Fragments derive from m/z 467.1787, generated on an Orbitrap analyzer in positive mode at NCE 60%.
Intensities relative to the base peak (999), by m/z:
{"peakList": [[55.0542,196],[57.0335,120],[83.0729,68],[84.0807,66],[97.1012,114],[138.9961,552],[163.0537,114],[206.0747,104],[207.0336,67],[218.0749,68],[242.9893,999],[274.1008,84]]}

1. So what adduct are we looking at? [M+H]+
2. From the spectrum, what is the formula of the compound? C21H30N4O4S2
3. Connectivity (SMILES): CCc1nc(-c2csc(S(=O)(=O)N3CCCC(C(=O)NC4CCC(C)CC4)C3)c2)no1
4. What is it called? 1-{[4-(5-ETHYL-1,2,4-OXADIAZOL-3-YL)THIOPHEN-2-YL]SULFONYL}-N-(4-METHYLCYCLOHEXYL)PIPERIDINE-3-CARBOXAMIDE
